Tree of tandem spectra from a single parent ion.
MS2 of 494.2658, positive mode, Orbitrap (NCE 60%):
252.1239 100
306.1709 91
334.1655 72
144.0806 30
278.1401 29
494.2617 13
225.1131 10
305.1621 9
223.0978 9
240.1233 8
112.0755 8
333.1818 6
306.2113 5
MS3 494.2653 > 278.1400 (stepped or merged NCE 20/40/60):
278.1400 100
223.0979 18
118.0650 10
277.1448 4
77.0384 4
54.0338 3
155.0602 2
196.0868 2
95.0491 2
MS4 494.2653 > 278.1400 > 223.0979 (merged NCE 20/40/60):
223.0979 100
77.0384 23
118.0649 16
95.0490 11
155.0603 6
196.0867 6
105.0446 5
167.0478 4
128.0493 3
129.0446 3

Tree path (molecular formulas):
C29H32N7O+ -(C13H16N2O)-> C16H16N5+ -(C3H5N)-> C13H11N4+
{"adduct": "[M+H]+", "formula": "C29H31N7O", "smiles": "Cc1nnc(N2CCC(C(=O)NCCc3c[nH]c4ccccc34)CC2)c2nn(-c3ccccc3)c(C)c12", "name": "1-{3,4-DIMETHYL-2-PHENYL-2H-PYRAZOLO[3,4-D]PYRIDAZIN-7-YL}-N-[2-(1H-INDOL-3-YL)ETHYL]PIPERIDINE-4-CARBOXAMIDE"}
